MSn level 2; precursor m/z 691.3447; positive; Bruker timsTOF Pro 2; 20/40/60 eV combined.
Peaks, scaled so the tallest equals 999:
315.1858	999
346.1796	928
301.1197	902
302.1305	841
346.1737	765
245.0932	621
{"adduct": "[2M+H]+", "formula": "C18H23N3O4", "smiles": "Cc1ccc(C(=O)N(C)C)cc1OCc1nnc(C2CCCOC2)o1"}
